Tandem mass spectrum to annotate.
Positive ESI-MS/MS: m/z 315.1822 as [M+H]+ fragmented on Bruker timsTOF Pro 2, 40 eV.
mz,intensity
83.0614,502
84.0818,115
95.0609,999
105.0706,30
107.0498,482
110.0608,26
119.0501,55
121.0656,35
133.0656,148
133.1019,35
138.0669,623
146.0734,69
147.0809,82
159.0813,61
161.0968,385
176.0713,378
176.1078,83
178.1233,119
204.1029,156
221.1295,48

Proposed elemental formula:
C17H22N4O2
Notes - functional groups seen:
phenol, urea, benzene ring, piperidine, pyrazole
Which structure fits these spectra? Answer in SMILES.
Cc1n[nH]cc1CNC(=O)N1CCC(c2ccc(O)cc2)CC1
